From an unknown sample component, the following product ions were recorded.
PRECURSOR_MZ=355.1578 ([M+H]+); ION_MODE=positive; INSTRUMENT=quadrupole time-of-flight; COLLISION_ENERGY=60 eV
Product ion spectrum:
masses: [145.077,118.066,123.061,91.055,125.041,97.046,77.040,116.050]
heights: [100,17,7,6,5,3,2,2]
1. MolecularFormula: C19H19FN4O2
2. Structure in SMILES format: Cc1cccc2[nH]c(CNC(=O)N3CCOc4cc(F)ccc4C3)nc12
